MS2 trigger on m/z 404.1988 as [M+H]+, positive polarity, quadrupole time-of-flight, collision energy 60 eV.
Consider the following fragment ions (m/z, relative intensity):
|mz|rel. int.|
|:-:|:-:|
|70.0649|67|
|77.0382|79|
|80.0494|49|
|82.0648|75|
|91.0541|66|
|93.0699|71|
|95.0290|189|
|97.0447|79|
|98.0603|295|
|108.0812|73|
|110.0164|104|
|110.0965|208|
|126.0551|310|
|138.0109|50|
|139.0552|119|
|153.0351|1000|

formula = C21H26FN3O4
smiles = COc1ccc(F)cc1C(=O)NC1CN(C(=O)CC2CCNC2=O)CC2(CC2)C1
